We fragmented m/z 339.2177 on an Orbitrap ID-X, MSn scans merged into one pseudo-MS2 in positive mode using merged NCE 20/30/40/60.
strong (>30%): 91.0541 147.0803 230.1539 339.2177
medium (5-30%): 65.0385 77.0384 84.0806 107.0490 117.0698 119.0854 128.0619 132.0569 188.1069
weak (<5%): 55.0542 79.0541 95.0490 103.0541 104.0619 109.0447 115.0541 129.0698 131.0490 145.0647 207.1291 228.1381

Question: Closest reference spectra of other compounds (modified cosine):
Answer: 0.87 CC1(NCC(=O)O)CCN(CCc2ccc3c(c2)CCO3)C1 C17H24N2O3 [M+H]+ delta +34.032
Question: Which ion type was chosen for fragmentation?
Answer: [M+H]+
Question: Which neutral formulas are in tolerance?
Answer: C20H26N4O (-0.7 ppm), C12H30N6O3S (+1.2 ppm), C17H35FOS2 (-2.7 ppm), C15H26F4N4 (+3.1 ppm), C19H30O5 (+3.3 ppm); 12 CHNOPSFCl formulas within 5 ppm
Question: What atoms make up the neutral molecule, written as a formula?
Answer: C20H26N4O
Question: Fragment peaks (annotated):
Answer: 230.1539 C15H20NO+; 147.0803 C10H11O+; 91.0541 C7H7+
Question: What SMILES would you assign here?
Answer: CN(c1ccncn1)C1CCN(CCc2ccc3c(c2)CCO3)CC1
